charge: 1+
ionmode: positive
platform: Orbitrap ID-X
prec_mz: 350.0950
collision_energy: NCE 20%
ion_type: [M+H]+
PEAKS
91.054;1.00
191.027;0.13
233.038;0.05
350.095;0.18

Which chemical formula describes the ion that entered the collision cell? C19H16N3O2S+. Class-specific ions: 91.054 = benzyl/tropylium. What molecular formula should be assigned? C19H15N3O2S. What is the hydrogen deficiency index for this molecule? 14. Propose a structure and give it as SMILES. Cc1cccc2sc(N(Cc3ccccc3)C(=O)c3ccno3)nc12.
